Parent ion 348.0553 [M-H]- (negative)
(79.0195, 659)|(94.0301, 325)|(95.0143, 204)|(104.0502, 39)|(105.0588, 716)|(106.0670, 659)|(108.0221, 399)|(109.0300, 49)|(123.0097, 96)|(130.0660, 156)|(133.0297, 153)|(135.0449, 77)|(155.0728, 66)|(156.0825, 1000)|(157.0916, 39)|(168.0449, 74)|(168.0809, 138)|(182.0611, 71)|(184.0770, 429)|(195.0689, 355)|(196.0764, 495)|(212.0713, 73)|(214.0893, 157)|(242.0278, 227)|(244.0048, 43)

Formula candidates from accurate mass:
C16H15NO6S (+1.6 ppm), C11H17Cl2N7S (-5.0 ppm), C9H16ClN9S2 (-9.4 ppm); 104 CHNOPSFCl formulas within 10 ppm
Formula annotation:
C16H15NO6S
Detected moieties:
carboxylic acid; aniline nitrogen; sulfonamide; benzene ring
Assigned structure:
Cc1cccc(NS(=O)(=O)c2cccc3c2OCCO3)c1C(=O)O
Instrument:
Bruker timsTOF Pro 2
Which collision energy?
60 eV
Collision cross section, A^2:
169.5
